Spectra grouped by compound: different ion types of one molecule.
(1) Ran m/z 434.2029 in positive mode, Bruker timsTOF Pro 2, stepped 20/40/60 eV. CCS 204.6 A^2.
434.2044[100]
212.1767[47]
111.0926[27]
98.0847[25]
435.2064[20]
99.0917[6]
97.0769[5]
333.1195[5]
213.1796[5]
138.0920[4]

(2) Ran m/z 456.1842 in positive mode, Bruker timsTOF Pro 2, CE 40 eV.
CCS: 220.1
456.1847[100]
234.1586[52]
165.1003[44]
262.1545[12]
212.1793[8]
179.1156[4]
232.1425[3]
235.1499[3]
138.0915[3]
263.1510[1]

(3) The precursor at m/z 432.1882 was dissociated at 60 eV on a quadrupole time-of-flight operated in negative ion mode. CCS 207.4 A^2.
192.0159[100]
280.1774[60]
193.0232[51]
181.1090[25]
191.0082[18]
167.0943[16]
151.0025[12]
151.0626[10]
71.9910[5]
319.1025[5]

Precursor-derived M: 433.1956 from 434.2029 as [M+H]+; 433.1950 from 456.1842 as [M+Na]+; 433.1955 from 432.1882 as [M-H]-.
FORMULA: C21H28FN5O2S
FRAGMENTS: from the [M+Na]+ precursor, 234.1586 C11H21N3NaO+, 232.1425 C11H19N3NaO+, 179.1156 C8H16N2NaO+, 165.1003 C7H14N2NaO+
SMILES: C(C(=O)NCC(C)C)N1CCN(CC(=O)Nc2nc(-c3ccc(F)cc3)cs2)CC1
